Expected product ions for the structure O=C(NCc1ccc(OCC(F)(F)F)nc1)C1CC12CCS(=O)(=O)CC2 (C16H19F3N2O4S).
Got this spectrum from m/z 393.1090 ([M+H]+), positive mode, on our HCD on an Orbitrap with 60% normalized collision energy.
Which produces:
#Ion m/z|I(rel)
53.039|0.43
77.038|0.02
81.033|0.02
91.054|0.16
93.057|0.07
93.070|0.38
95.049|0.08
108.044|0.08
110.021|0.03
121.052|0.03
142.046|0.03
160.057|0.04
162.053|0.26
190.048|1.00
207.074|0.03
